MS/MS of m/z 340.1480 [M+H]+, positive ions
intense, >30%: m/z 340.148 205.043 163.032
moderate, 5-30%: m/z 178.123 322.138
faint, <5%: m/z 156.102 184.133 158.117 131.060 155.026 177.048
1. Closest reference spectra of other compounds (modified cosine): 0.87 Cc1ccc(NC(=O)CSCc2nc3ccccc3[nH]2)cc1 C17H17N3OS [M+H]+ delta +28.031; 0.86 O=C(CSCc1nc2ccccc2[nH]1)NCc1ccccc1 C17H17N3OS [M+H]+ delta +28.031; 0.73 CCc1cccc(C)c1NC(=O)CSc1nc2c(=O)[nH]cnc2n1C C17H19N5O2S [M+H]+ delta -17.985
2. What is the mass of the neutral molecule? 339.1405
3. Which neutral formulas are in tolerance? C19H21N3OS (+0.6 ppm), C11H22F5N3OS (+1.0 ppm), C11H25N5O3S2 (+2.5 ppm), C13H24Cl2FN5 (+4.3 ppm), C16H19F6N (-4.3 ppm); 24 CHNOPSFCl formulas within 5 ppm
4. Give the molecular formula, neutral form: C19H21N3OS
5. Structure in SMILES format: Cc1cc(C)c(NC(=O)CSCc2nc3ccccc3[nH]2)c(C)c1
6. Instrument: Orbitrap ID-X
7. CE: 20% (normalized)
